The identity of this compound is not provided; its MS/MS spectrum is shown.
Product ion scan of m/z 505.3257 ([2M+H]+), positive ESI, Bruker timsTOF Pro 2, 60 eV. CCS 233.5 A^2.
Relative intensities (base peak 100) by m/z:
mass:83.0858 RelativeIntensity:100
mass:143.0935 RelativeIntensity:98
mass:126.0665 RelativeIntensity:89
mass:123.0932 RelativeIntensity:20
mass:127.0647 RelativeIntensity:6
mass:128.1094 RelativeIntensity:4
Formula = C12H20N4O2
Smiles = O=C(NCCCc1n[nH]c(=O)[nH]1)C1CCCCC1
Name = N-[3-(5-oxo-2,5-dihydro-1H-1,2,4-triazol-3-yl)propyl]cyclohexanecarboxamide
